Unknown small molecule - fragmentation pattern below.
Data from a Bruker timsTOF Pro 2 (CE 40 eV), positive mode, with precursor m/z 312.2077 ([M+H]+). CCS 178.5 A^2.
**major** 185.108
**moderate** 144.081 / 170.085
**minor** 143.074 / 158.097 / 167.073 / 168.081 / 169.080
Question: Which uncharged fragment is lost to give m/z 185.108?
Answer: C7H13NO
Question: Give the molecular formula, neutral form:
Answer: C19H25N3O
Question: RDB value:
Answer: 9
Question: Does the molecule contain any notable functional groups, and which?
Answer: amide; benzene ring; pyrazole
Question: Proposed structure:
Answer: Cc1cc(C)n(-c2ccccc2CNC(=O)CCC2CCC2)n1
